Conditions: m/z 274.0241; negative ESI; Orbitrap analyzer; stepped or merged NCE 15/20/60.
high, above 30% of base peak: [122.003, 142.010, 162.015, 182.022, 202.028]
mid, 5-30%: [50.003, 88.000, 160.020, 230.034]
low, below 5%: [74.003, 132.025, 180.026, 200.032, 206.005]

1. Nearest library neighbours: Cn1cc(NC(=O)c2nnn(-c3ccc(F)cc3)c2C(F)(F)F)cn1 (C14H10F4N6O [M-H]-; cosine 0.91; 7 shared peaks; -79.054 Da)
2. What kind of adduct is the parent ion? [M-H]-
3. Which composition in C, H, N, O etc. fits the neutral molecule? C10H5F4N3O2
4. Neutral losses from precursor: CO2 (carbon dioxide) to 230.034
5. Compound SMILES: O=C(O)c1nnn(-c2cccc(F)c2)c1C(F)(F)F
6. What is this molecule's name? 1-(3-fluorophenyl)-5-(trifluoromethyl)-1H-1,2,3-triazole-4-carboxylic acid
